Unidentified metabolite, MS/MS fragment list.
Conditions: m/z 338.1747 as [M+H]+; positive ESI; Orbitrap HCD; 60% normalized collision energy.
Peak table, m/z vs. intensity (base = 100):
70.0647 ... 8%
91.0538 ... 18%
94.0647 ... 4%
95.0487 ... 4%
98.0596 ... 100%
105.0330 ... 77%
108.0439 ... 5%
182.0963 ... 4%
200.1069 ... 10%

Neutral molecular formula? C21H23NO3. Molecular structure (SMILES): CN1C(CC(=O)c2ccccc2)CC(O)C1CC(=O)c1ccccc1.
